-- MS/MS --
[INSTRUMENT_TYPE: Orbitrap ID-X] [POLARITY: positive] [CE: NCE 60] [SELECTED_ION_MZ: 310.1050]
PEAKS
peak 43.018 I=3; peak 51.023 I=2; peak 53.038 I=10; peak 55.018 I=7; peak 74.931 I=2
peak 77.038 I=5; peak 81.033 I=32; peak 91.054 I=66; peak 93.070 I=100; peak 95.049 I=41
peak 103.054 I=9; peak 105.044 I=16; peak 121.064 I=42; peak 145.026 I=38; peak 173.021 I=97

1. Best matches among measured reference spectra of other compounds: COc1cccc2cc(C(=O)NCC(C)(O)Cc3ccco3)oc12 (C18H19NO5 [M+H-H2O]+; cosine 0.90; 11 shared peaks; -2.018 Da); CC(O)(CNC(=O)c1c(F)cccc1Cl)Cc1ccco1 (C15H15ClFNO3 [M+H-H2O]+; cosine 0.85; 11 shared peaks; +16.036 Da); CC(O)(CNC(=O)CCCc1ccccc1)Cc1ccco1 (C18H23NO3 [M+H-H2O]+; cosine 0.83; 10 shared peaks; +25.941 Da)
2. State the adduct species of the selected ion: [M+H-H2O]+
3. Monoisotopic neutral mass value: 327.1082
4. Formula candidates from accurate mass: C7H18F4N5O3P (-0.2 ppm), C16H16F3NO3 (+0.2 ppm), C19H18FNOS (-3.1 ppm), C10H17F3N5O2P (+3.3 ppm), C9H13F4N7O2 (+4.9 ppm); 31 CHNOPSFCl formulas within 5 ppm
5. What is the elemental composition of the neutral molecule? C16H16F3NO3
6. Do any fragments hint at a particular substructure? 77.038 = phenyl
7. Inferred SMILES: CC(O)(CNC(=O)c1ccccc1C(F)(F)F)Cc1ccco1
